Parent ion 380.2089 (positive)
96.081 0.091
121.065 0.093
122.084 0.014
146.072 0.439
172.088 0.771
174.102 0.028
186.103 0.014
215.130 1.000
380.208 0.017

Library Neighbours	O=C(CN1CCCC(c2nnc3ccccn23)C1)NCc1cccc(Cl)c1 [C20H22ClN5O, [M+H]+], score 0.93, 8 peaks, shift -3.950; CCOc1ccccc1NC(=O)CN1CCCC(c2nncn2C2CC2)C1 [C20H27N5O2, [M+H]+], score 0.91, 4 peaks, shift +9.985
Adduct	[M+H]+
Neutral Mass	379.2008
Candidate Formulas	C18H26FN5O3 (-0.9 ppm), C21H25N5O2 (+2.1 ppm), C13H26F5N5O2 (+2.5 ppm), C20H30ClN3O2 (-2.7 ppm); 43 CHNOPSFCl formulas within 10 ppm
Formula	C21H25N5O2
Fragments	215.130 C12H15N4+; 172.088 C10H10N3+; 146.072 C8H8N3+; 121.065 C8H9O+; 96.081 C6H10N+
Smiles	COc1cccc(CNC(=O)CN2CCCC(c3nnc4ccccn34)C2)c1
Instrument	Bruker timsTOF Pro 2
Collision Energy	40 eV
Ccs	197.5
